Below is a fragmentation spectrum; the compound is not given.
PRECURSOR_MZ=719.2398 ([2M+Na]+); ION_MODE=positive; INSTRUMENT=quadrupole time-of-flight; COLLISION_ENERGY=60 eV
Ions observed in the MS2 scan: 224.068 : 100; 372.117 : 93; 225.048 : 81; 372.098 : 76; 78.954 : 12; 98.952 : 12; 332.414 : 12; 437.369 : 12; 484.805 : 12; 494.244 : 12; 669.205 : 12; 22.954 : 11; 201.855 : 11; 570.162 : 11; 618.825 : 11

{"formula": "C16H20N4O3S", "smiles": "COC(=O)CCCc1nnc(NC(=O)NCc2ccc(C)cc2)s1", "name": "methyl 4-[5-({[(4-methylphenyl)methyl]carbamoyl}amino)-1,3,4-thiadiazol-2-yl]butanoate"}
